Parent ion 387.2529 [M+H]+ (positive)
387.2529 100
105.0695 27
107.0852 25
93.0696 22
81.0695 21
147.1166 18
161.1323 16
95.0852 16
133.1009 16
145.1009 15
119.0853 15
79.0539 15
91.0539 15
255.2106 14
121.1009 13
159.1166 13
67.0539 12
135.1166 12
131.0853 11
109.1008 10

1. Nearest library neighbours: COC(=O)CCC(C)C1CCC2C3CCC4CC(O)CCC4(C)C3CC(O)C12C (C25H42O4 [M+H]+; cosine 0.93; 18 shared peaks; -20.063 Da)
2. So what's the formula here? C24H34O4
3. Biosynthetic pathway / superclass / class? Terpenoids; Steroids
4. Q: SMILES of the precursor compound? CC12CCC(O)CC1CCC1C2CCC2(C)C(c3ccc(=O)oc3)CCC12O
5. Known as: bufalin
6. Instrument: Orbitrap ID-X
7. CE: NCE 20/45/60 merged
